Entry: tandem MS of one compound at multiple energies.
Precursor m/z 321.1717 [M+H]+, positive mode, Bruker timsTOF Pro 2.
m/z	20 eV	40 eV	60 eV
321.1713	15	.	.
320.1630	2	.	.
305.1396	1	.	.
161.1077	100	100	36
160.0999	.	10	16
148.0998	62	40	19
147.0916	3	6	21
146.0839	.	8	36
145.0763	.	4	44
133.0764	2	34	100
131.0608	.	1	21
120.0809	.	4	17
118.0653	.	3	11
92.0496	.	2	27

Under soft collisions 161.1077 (C10H13N2+) leads; under hard collisions 133.0764 (C8H9N2+) leads.
Fragments	161.1077 C10H13N2+; 160.0999 C10H12N2+; 148.0998 C9H12N2+; 147.0916 C9H11N2+; 146.0839 C9H10N2+; 145.0763 C9H9N2+; 133.0764 C8H9N2+; 131.0608 C8H7N2+
Formula	C19H20N4O
Smiles	Cc1ccc(-c2nnc(CN3CCN(C)c4ccccc43)o2)cc1
